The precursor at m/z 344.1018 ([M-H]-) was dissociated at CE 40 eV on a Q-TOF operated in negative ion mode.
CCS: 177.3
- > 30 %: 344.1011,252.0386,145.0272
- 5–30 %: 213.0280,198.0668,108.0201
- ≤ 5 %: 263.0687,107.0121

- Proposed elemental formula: C18H14F3N3O
- Structural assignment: O=C(Nc1ccnn1Cc1ccccc1)c1cccc(C(F)(F)F)c1
- Can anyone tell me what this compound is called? N-(1-benzyl-1H-pyrazol-5-yl)-3-(trifluoromethyl)benzamide
